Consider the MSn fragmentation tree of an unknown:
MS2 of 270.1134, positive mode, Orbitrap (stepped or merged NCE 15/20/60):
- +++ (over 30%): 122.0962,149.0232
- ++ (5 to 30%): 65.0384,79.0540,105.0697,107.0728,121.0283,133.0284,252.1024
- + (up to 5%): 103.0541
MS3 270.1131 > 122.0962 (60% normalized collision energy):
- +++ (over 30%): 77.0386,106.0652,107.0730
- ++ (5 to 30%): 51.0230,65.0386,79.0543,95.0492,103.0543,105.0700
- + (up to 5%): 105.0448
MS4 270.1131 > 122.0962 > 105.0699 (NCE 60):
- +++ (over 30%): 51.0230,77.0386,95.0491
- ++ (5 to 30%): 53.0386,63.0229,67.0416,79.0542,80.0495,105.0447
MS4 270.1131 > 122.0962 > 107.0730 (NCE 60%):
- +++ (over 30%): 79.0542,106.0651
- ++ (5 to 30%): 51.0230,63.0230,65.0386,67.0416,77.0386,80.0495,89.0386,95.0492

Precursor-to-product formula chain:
C16H16NO3+ -(C8H4O3)-> C8H12N+ -(H3N)-> C8H9+
C16H16NO3+ -(C8H4O3)-> C8H12N+ -(CH3)-> C7H9N+
1. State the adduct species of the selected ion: [M+H]+
2. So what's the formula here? C16H15NO3
3. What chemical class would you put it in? Benzenoids > Benzene and substituted derivatives > Anilides
4. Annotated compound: Ftaxilide
5. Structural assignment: c1ccc(C)c(NC(=O)c2ccccc2C(=O)O)c1C
